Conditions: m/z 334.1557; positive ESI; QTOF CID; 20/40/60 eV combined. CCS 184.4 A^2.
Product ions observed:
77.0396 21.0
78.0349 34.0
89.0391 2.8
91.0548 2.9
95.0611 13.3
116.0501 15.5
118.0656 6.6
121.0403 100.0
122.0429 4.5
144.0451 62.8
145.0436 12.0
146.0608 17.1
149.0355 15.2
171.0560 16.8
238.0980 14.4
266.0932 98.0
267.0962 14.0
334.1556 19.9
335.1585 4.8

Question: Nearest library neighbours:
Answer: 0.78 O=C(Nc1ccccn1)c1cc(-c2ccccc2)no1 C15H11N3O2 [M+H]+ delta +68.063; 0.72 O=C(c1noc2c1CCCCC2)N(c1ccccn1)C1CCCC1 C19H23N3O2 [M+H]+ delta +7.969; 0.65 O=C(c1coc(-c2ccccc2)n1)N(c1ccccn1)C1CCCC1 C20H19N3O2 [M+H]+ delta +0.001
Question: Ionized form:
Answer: [M+H]+
Question: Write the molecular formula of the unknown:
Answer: C20H19N3O2
Question: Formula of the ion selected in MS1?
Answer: C20H20N3O2+
Question: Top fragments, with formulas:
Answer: 266.0932 C15H12N3O2+; 144.0451 C9H6NO+; 121.0403 C6H5N2O+; 78.0349 C5H4N+; 77.0396 C6H5+
Question: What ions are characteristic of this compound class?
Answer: 77.0396 = phenyl
Question: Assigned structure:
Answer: O=C(c1cc(-c2ccccc2)no1)N(c1ccccn1)C1CCCC1
